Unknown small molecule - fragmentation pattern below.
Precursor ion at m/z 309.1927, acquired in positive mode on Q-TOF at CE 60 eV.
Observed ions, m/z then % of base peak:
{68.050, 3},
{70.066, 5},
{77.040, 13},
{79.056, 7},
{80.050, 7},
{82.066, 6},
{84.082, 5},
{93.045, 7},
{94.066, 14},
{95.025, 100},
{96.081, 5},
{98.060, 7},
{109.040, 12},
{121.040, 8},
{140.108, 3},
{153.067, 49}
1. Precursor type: [M+H]+
2. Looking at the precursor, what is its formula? C15H25N4O3+
3. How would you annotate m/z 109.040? C5H5N2O+
4. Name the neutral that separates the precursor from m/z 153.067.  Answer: C8H16N2O
5. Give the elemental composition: C15H24N4O3
6. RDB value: 6
7. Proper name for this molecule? N-[(4-cyclopropylmorpholin-2-yl)methyl]-1-(2-methoxyethyl)-1H-pyrazole-3-carboxamide
8. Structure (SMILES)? COCCn1ccc(C(=O)NCC2CN(C3CC3)CCO2)n1
